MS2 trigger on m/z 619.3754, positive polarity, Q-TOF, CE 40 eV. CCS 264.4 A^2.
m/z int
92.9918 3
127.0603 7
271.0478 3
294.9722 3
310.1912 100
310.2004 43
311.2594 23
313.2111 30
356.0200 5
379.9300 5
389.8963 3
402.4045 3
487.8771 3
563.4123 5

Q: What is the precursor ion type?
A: [2M+H]+
Q: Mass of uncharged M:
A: 309.1841
Q: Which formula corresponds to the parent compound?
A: C19H23N3O
Q: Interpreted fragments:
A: 310.1912 C19H24N3O+
